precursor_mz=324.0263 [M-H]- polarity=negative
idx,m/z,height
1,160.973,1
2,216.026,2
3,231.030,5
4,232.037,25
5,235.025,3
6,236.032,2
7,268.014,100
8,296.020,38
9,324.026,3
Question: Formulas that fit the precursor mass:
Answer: C10H14Cl2FN5S (+1.5 ppm), C13H7ClF3N5 (-1.9 ppm), C8H10ClF2N7OS (+3.6 ppm); 47 CHNOPSFCl formulas within 5 ppm
Question: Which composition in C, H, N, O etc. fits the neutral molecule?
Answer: C13H7ClF3N5
Question: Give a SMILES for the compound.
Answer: FC(F)(F)c1cc(-c2cncc(-c3nn[nH]n3)c2)ccc1Cl
Question: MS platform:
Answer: Orbitrap ID-X
Question: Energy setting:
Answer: NCE 30%
